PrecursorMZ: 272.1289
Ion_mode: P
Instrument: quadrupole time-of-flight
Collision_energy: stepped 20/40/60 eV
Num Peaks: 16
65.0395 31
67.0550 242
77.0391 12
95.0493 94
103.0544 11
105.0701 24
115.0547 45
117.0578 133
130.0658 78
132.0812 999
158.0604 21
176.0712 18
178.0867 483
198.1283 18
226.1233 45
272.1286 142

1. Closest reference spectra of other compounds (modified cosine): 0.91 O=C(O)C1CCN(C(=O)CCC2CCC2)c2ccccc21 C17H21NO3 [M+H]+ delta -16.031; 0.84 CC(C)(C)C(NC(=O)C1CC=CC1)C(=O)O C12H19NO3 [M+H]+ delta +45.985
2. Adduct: [M+H]+
3. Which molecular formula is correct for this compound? C16H17NO3
4. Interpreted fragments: 226.1233 C15H16NO+; 178.0867 C10H12NO2+; 132.0812 C9H10N+; 130.0658 C9H8N+; 117.0578 C8H7N+; 115.0547 C9H7+; 95.0493 C6H7O+; 67.0550 C5H7+
5. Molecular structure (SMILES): O=C(O)C1CCN(C(=O)C2CC=CC2)c2ccccc21
